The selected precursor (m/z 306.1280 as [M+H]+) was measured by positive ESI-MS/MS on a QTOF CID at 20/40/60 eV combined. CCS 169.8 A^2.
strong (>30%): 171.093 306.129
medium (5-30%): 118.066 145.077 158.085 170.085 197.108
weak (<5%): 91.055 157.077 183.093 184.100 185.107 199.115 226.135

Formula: C15H19N3O2S
Smiles: [nH]1cc(-c2ccccc2)nc1C1CCCN(S(C)(=O)=O)C1
Name: 1-methanesulfonyl-3-(4-phenyl-1H-imidazol-2-yl)piperidine
